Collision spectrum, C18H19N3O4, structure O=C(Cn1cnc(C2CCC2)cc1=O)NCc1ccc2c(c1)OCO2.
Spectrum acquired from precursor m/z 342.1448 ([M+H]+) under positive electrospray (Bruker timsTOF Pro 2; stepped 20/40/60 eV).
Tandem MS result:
77.0395 [8] C6H5+
79.0553 [3] C6H7+
96.0450 [8]
105.0343 [3] C7H5O+
123.0559 [15] C6H7N2O+
124.0764 [2] C7H10NO+
135.0448 [82] C8H7O2+
151.0872 [11] C8H11N2O+
314.1143 [13] C16H16N3O4+
342.1465 [100] C18H20N3O4+
Collision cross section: 190.4
